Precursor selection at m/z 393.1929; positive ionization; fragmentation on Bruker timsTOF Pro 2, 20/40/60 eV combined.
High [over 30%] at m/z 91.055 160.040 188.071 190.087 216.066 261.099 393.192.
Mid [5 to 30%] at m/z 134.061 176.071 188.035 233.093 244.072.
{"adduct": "[M+H]+", "neutral_mass": "392.1848", "formula": "C22H24N4O3", "rdbe": "13", "groups": "amide; benzene ring", "smiles": "CCC(Cc1ccccc1)NC(=O)c1nnn(-c2ccc3c(c2)OCCO3)c1C"}
